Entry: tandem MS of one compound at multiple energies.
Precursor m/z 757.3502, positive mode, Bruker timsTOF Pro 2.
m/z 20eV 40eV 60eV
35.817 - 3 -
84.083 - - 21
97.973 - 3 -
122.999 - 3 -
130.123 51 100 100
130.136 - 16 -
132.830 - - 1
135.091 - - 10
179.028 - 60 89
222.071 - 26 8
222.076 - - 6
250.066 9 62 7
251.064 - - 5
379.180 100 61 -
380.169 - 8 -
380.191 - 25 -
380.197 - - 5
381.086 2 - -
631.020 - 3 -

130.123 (C7H16NO+) becomes the base peak at high energy, while 379.180 (C18H27N4O3S+) holds that role at low energy.
Ion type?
[2M+H]+
Key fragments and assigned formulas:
379.180 C18H27N4O3S+, 179.028 C8H7N2OS+, 135.091 C8H11N2+, 130.123 C7H16NO+
Write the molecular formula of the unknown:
C18H26N4O3S
Suggested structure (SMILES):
CCOC1CCN(C(=O)C(C)NC(=O)c2cc3c(C)nn(C)c3s2)CC1
What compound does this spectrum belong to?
N-[1-(4-ethoxypiperidin-1-yl)-1-oxopropan-2-yl]-1,3-dimethyl-1H-thieno[2,3-c]pyrazole-5-carboxamide
